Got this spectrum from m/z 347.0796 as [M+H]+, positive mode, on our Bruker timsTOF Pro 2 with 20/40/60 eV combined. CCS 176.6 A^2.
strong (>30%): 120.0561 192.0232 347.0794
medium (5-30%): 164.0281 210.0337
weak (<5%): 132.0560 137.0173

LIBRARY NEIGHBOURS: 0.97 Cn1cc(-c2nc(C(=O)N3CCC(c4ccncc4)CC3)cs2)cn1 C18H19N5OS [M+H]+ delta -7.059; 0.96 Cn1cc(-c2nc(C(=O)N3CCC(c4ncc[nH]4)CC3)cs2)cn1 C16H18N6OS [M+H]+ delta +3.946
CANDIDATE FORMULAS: C10H14F4N4O3S (+0.1 ppm), C13H22ClF2O2PS (-3.3 ppm), C13H13F3N4O2S (+3.4 ppm); 113 CHNOPSFCl formulas within 10 ppm
FORMULA: C13H13F3N4O2S
PRECURSOR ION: C13H14F3N4O2S+
SMILES: C1(OC)(C(F)(F)F)CN(C(=O)c2csc(-c3cnn(C)c3)n2)C1
